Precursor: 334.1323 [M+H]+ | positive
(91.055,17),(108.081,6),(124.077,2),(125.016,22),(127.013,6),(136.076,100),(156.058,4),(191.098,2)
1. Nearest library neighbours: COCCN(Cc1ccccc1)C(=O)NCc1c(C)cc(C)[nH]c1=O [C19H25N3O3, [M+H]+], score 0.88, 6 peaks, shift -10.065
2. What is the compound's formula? C17H20ClN3O2
3. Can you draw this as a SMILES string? [nH]1c(C)cc(C)c(CNC(=O)N(C)Cc2ccccc2Cl)c1=O
4. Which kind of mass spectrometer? Bruker timsTOF Pro 2
5. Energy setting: 40 eV
6. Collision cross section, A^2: 175.0
